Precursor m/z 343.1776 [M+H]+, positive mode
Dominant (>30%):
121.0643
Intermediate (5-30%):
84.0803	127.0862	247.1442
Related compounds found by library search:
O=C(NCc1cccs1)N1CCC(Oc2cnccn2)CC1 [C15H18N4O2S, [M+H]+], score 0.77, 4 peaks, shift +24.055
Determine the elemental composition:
C18H22N4O3
Any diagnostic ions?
121.0643 = methoxybenzyl; 84.0803 = tetrahydropyridinium (piperidine type)
Canonical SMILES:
COc1ccc(CNC(=O)N2CCCC(Oc3cnccn3)C2)cc1
Instrument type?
Orbitrap ID-X
Energy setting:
NCE 20%
